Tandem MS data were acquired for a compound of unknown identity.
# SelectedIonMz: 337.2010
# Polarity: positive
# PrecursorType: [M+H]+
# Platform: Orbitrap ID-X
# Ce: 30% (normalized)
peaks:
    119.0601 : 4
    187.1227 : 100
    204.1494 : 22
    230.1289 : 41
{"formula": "C20H24N4O", "smiles": "CCC(C)C(NC(=O)NCc1ccccc1)c1nc2ccccc2[nH]1"}
